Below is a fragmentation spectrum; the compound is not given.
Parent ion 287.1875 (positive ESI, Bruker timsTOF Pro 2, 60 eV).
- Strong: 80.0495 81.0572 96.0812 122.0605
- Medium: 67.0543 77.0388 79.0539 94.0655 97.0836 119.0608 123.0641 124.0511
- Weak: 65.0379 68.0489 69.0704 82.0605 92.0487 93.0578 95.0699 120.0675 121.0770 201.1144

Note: [M+H]+ assumed; M = 287.1875 - 1.0073 = 286.1802 Da.
Mass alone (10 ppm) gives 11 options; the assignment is C16H22N4O, error +3.0 ppm, RDBE 8.
Can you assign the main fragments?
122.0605 C7H8NO+, loss of C9H15N3
96.0812 C6H10N+, loss of C10H13N3O
94.0655 C6H8N+, loss of C10H15N3O
81.0572 C5H7N+, loss of C11H16N3O
80.0495 C5H6N+, loss of C11H17N3O
Everything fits N-[1-(1-cyclopropylethyl)-5-methyl-1H-pyrazol-3-yl]-1,5-dimethyl-1H-pyrrole-2-carboxamide, C16H22N4O, SMILES c1cc(C)n(C)c1C(=O)Nc1cc(C)n(C(C)C2CC2)n1.
